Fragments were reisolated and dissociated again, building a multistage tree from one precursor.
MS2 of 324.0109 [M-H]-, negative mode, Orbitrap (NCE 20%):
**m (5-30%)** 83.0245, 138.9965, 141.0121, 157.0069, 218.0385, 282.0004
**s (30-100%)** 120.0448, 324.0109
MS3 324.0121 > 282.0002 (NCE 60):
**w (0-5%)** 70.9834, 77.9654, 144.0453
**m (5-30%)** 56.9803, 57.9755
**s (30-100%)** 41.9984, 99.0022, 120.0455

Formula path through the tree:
C12H10N3O4S2- -(C2H2O)-> C10H8N3O3S2-
formula: C12H11N3O4S2
smiles: n1cc(S(=O)(=O)NC(=O)c2ccccc2)sc1NC(C)=O
